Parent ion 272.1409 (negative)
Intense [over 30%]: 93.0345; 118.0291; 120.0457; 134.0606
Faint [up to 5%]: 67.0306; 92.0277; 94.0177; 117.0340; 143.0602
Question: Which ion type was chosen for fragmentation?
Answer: [M-H]-
Question: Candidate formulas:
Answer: C15H19N3O2 (+1.6 ppm), C12H20FN3O3 (-2.5 ppm), C10H20ClN7 (+4.8 ppm); 12 CHNOPSFCl formulas within 10 ppm
Question: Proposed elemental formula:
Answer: C15H19N3O2
Question: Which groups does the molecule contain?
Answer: amide, benzene ring, pyrazole
Question: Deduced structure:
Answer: CC(C)Oc1ccc(C(C)NC(=O)c2cc[nH]n2)cc1
Question: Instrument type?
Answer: Bruker timsTOF Pro 2
Question: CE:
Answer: 60 eV
Question: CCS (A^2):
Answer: 178.5
